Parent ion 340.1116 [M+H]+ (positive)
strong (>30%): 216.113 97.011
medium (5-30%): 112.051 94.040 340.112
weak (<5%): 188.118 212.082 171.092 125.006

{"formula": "C18H17N3O2S", "smiles": "O=C(Cc1ccsc1)N1CC(c2ccccc2)C(c2ncon2)C1", "instrument": "Orbitrap ID-X", "collision_energy": "NCE 30"}
